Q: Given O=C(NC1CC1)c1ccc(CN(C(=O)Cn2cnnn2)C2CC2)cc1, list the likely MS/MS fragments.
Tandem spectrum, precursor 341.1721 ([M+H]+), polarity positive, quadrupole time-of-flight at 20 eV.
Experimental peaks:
Strong (30-100%) | 256.1084 / 284.1153 [C14H14N5O2+]
Medium (5-30%) | 129.0705 [C10H9+] / 146.0968 [C10H12N+] / 174.0926 [C11H12NO+] / 189.0668 / 228.1141 / 302.1241 / 341.1725 [C17H21N6O2+]
Weak (0-5%) | 118.0650 [C8H8N+] / 131.0493 [C9H7O+] / 173.0824 / 214.0866 [C13H12NO2+]
CCS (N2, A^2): 174.5
